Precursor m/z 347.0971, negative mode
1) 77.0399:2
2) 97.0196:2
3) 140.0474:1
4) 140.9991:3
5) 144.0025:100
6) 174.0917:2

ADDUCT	[M-H]-
FORMULA	C18H18ClFN2O2
GROUPS	amide, benzene ring, aryl fluoride, aryl chloride
SMILES	CC(NC(=O)CCC(=O)Nc1cccc(Cl)c1F)c1ccccc1
INSTRUMENT	Bruker timsTOF Pro 2
COLLISION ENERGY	60 eV
CCS	179.4
